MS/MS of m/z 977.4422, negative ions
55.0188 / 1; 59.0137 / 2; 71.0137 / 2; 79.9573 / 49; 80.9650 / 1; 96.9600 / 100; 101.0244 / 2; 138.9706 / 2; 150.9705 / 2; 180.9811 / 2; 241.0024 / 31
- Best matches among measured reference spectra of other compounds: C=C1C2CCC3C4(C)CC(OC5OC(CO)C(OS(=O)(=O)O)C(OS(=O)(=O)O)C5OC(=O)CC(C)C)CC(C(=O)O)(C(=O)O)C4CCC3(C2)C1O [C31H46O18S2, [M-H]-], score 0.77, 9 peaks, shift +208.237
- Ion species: [M-H]-
- Neutral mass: 978.4494
- Which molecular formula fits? C46H74O20S
- Assigned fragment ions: 241.0024 C6H9O8S-; 96.9600 HO4S-; 79.9573 O3S-
- Biosynthetic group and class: Terpenoids; Triterpenoids
- Structure, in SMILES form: CC(C)=CC1COC23CC4(CO2)C(CCC2C5(C)CCC(OC6OCC(O)C(OC7OC(COS(=O)(=O)O)C(O)C(O)C7O)C6OC6OC(CO)C(O)C6O)C(C)(C)C5CCC24C)C3C1(C)O
- What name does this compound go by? Bacopaside I
- Instrument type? Orbitrap ID-X, MSn scans merged into one pseudo-MS2
- Collision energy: merged NCE 20/40/60
